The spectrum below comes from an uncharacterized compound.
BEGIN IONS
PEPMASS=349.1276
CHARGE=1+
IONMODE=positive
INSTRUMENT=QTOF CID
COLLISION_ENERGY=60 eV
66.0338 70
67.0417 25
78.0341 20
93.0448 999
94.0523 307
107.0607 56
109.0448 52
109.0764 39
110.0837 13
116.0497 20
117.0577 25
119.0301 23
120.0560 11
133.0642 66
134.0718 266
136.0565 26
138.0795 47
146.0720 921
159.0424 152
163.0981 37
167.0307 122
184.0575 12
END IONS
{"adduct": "[M+H]+", "formula": "C17H15F3N4O", "smiles": "O=C(Cc1cccc(C(F)(F)F)c1)NCCc1nnc2ccccn12"}
